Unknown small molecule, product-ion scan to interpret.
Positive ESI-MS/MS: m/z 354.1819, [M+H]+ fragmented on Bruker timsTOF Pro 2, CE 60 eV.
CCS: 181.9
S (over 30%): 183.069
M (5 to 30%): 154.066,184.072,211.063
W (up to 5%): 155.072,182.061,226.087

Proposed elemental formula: C20H23N3O3
Which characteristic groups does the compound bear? amide, lactam, methoxy, aniline nitrogen, benzene ring
Write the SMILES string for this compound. COc1ccc(Nc2ccccc2C(=O)N2CCNC(=O)CC2C)cc1
